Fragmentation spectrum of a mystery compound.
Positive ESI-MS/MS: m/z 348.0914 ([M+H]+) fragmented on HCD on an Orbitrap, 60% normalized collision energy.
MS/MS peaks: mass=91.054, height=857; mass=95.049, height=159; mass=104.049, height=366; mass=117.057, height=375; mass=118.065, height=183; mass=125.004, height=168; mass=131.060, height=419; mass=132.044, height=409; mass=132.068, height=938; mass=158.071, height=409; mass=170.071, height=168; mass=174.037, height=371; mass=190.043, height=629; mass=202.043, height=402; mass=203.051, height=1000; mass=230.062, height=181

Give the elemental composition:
C18H13N5OS
Compound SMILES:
c1ccc(Cc2nnc3sc(Cc4noc5ccccc45)nn23)cc1
